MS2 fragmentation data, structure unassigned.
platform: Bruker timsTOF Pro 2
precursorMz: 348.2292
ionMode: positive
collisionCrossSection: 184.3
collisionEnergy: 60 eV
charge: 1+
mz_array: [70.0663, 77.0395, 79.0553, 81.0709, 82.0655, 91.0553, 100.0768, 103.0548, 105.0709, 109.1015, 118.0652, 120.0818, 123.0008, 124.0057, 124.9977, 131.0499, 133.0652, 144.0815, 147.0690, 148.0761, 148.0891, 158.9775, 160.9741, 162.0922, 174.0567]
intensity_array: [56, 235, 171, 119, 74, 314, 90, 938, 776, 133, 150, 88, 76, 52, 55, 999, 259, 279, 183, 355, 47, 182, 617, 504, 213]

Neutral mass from [M+H]+: 348.2292 - 1.0073 = 347.2219 Da.
Even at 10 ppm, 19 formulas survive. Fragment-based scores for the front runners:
C19H29N3O3 +3.0 ppm, 87%
C17H26FN7 -4.2 ppm, 82%
C19H29F4N -4.9 ppm, 43%
C24H29NO -8.6 ppm, 83%
With C19H29N3O3, the peak at m/z 174.0567 becomes C10H8NO2+; with C24H29NO it stays unassigned.
Formula C19H29N3O3 matches the most product ion signal (+3.0 ppm, 7 rings plus double bonds).
The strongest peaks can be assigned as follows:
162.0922 C10H12NO+, loss of C9H18N2O2
148.0761 C9H10NO+, loss of C10H20N2O2
144.0815 C10H10N+, loss of C9H20N2O3
133.0652 C9H9O+, loss of C10H21N3O2
131.0499 C9H7O+, loss of C10H23N3O2
105.0709 C8H9+, loss of C11H21N3O3
103.0548 C8H7+, loss of C11H23N3O3
91.0553 C7H7+, loss of C12H23N3O3; benzyl/tropylium
77.0395 C6H5+, loss of C13H25N3O3; phenyl
Which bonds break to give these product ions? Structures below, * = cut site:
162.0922 *CCc1cccc(C(=O)NC)c1
148.0761 *Cc1cccc(C(=O)NC)c1
133.0652 *CCc1cccc(C(*)=O)c1
131.0499 *CCc1cccc(C(*)=O)c1
Matched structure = 3-[2-({[(2,6-dimethyloxan-4-yl)methyl]carbamoyl}amino)ethyl]-N-methylbenzamide, C19H29N3O3, O=C(NCCc1cccc(C(=O)NC)c1)NCC1CC(C)OC(C)C1
